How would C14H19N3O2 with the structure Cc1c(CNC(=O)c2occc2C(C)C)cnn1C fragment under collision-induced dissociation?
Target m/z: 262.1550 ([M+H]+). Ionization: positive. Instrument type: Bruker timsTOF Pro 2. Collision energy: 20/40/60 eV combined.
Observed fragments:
mz:91.055 RelativeIntensity:3 annotation:C7H7+;
mz:97.076 RelativeIntensity:21 annotation:C5H9N2+;
mz:109.029 RelativeIntensity:3 annotation:C6H5O2+;
mz:109.076 RelativeIntensity:100 annotation:C6H9N2+;
mz:137.060 RelativeIntensity:9 annotation:C8H9O2+;
mz:262.156 RelativeIntensity:25 annotation:C14H20N3O2+
